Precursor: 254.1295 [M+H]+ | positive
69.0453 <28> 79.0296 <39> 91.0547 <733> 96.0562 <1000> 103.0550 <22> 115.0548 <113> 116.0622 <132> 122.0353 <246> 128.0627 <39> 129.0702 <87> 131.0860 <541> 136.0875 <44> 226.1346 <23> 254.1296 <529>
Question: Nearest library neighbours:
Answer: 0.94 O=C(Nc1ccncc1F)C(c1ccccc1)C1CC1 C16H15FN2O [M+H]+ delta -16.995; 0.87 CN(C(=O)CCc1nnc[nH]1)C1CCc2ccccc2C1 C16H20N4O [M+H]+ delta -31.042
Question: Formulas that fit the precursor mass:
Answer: C15H15N3O (+2.8 ppm), C13H20NO2P (-3.7 ppm), C7H19N5O3S (+5.4 ppm), C10H21FNO3P (-8.2 ppm), C11H21ClFNO2 (-8.9 ppm); 11 CHNOPSFCl formulas within 10 ppm
Question: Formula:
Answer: C15H15N3O
Question: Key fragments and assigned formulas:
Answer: 131.0860 C10H11+; 96.0562 C4H6N3+; 91.0547 C7H7+
Question: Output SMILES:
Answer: c1cccc(C(C(=O)Nc2cnccn2)C2CC2)c1
Question: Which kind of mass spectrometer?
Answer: Bruker timsTOF Pro 2
Question: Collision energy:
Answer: stepped 20/40/60 eV
Question: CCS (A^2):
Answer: 163.8
